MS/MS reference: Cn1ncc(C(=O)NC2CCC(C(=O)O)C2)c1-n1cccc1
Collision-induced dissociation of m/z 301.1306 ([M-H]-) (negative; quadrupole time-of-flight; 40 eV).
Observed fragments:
strong (>30%): 66.035 [C4H4N-] 111.045 [C6H7O2-] 154.052 [C7H8NO3-]
medium (5-30%): 64.007 79.030 [C4H3N2-] 81.033 [C5H5O-] 144.057 [C8H6N3-] 146.072 [C8H8N3-] 301.131 [C15H17N4O3-]
weak (<5%): 110.061 [C6H8NO-]
CCS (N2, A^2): 173.6
